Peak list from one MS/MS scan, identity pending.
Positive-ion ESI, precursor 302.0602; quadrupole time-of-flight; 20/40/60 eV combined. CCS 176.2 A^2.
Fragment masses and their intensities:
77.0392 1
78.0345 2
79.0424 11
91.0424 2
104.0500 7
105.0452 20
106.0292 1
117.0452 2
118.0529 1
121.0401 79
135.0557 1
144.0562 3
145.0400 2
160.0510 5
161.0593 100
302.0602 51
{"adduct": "[M+H]+", "formula": "C14H11N3O3S", "smiles": "O=S(=O)(Nc1cc(-c2cccnc2)on1)c1ccccc1"}
